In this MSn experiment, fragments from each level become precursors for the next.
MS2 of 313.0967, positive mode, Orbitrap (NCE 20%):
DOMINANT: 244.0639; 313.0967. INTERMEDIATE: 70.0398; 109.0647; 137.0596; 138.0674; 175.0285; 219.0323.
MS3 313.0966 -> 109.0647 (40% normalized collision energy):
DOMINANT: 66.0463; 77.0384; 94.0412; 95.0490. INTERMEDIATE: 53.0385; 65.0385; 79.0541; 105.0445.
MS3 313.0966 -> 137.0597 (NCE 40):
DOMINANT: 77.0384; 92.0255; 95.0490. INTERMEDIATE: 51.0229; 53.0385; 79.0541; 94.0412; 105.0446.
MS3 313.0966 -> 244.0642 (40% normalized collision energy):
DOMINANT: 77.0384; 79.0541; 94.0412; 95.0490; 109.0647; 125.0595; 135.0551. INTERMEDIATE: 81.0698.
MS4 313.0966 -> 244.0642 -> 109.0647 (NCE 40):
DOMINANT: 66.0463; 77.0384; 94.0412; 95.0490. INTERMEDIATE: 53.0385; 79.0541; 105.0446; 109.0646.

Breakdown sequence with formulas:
C12H17N4O4S+ -(C5H8N4O3S)-> C7H9O+
C12H17N4O4S+ -(C4H8N4O2S)-> C8H9O2+
C12H17N4O4S+ -(C2H3N3)-> C10H14NO4S+ -(C3H5NO3S)-> C7H9O+
adduct	[M+H]+
formula	C12H16N4O4S
smiles	COc1ccc(S(=O)(=O)NCCn2cncn2)cc1OC
